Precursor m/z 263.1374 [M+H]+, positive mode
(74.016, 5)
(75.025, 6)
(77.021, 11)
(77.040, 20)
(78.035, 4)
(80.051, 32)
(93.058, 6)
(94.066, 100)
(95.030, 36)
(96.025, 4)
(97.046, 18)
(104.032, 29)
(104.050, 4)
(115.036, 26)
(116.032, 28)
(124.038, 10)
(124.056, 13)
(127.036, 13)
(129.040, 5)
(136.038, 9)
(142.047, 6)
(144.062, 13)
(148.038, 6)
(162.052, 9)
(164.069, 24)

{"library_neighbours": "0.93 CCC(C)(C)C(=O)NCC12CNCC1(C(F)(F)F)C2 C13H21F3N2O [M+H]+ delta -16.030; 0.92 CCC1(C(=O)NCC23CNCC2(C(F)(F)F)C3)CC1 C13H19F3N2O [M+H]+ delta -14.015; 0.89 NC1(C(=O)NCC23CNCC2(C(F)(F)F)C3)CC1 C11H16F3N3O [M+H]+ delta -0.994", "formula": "C12H17F3N2O", "fragments": "164.069 C7H9F3N+, 162.052 C7H7F3N+, 144.062 C7H8F2N+, 142.047 C7H6F2N+, 136.038 C5H5F3N+, 124.038 C4H5F3N+, 104.032 C4H4F2N+, 77.021 C3H3F2+", "groups": "amide; secondary amine; piperidine; pyrrolidine; trifluoromethyl", "smiles": "C(F)(F)(F)C12CNCC1(CNC(=O)C1CCC1)C2", "instrument": "Bruker timsTOF Pro 2", "collision_energy": "60 eV", "ccs": "154.0"}
